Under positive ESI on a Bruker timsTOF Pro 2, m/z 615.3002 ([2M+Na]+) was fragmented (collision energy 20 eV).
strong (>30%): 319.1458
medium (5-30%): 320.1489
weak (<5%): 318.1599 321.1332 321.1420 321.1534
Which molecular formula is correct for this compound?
C15H24N2O2S
